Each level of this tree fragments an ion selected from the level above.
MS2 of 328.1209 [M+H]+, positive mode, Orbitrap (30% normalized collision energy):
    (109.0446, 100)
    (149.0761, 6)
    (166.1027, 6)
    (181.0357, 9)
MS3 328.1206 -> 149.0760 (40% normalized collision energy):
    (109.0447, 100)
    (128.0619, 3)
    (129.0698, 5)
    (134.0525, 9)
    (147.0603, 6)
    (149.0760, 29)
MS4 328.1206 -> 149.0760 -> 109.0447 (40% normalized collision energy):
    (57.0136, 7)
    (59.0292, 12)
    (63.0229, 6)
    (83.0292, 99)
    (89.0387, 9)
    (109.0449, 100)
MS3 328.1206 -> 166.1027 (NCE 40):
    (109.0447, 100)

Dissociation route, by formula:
C16H15FN5O2+ -(C6H5N5O2)-> C10H10F+ -(C3H4)-> C7H6F+
C16H15FN5O2+ -(C6H2N4O2)-> C10H13FN+
Formula: C16H14FN5O2. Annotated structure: O=C(c1[nH]nc2c(=O)[nH]cnc12)N(Cc1ccccc1F)C1CC1. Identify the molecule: N-cyclopropyl-N-[(2-fluorophenyl)methyl]-7-oxo-1H,6H,7H-pyrazolo[4,3-d]pyrimidine-3-carboxamide.
